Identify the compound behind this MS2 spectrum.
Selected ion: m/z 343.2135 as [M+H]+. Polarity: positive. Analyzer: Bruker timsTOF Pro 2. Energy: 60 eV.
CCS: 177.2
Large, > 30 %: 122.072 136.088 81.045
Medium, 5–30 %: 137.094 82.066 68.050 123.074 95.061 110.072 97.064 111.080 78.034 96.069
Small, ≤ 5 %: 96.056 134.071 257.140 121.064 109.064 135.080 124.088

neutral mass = 342.2056
formula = C19H26N4O2
groups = amide, benzene ring
smiles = CN(C(=O)C(C)(C)C)c1ccc(OCc2nnc(C3CC3)n2C)cc1
